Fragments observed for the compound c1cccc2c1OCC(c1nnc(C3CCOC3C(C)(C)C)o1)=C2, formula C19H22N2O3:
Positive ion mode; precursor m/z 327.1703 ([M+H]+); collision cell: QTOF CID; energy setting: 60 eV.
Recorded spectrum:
[77.0392, 0.186] | [91.0545, 0.206] | [103.0546, 0.353] | [115.0547, 0.940] | [131.0494, 1.000] | [144.0576, 0.136] | [146.0605, 0.087] | [156.0452, 0.183] | [159.0445, 0.532] | [171.0563, 0.123] | [173.0714, 0.287]
